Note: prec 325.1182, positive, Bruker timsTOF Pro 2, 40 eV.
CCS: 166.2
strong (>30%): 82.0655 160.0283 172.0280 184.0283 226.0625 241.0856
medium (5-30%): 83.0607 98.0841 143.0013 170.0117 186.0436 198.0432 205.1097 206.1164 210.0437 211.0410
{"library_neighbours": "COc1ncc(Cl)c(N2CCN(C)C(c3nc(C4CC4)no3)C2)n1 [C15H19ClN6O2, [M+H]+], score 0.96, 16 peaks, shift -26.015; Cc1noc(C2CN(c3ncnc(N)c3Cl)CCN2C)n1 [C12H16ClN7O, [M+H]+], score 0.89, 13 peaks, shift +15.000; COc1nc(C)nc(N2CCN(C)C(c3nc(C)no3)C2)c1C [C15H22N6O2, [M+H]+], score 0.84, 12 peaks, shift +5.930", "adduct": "[M+H]+", "neutral_mass": "324.1102", "candidate_formulas": "C9H18FN6O4P (-0.6 ppm), C13H17ClN6O2 (+2.4 ppm), C13H16F4N2O3 (+3.8 ppm), C17H19F2O2P (+5.7 ppm), C11H21FN4O2S2 (+5.9 ppm); 65 CHNOPSFCl formulas within 10 ppm", "formula": "C13H17ClN6O2", "fragments": "241.0856 C10H14ClN4O+; 160.0283 C5H7ClN3O+; 82.0655 C5H8N+", "smiles": "COc1ncc(Cl)c(N2CCN(C)C(c3nc(C)no3)C2)n1"}
